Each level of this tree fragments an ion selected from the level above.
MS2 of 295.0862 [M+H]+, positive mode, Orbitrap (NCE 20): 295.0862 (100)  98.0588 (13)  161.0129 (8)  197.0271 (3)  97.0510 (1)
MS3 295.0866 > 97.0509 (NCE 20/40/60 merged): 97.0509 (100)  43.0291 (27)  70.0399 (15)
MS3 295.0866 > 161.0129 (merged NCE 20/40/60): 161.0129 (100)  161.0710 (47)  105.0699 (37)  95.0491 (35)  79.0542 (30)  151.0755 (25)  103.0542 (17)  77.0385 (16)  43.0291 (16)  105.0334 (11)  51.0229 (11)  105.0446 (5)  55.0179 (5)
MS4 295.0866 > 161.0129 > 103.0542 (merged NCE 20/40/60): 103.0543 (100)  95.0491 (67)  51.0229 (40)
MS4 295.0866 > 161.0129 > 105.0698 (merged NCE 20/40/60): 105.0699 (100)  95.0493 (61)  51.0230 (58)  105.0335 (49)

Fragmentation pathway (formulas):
C12H15N4O3S+ -(C9H10O3S)-> C3H5N4+
C12H15N4O3S+ -(C9H10O)-> C3H5N4O2S+
formula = C12H14N4O3S
smiles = Cn1nncc1NS(=O)(=O)c1ccc2c(c1)CCCO2
